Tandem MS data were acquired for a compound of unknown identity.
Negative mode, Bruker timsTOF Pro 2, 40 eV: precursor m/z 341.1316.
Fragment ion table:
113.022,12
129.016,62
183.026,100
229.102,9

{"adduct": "[M-H]-", "neutral_mass": "342.1391", "formula": "C16H20F2N2O4", "rdbe": "7", "groups": "carboxylic acid, amide, tertiary amine, benzene ring, piperazine, aryl fluoride", "smiles": "CC(Oc1cccc(F)c1F)C(=O)N1CCN(CCC(=O)O)CC1"}
